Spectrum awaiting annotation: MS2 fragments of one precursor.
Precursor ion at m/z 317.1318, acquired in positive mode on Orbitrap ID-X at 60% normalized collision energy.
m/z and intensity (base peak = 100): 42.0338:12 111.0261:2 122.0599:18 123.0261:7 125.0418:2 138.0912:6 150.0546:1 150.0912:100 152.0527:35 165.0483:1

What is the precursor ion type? [M+H]+
What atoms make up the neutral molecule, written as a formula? C17H20N2O2S
Putative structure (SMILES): CCOc1ccc(NC(=O)CN2CCc3sccc3C2)cc1
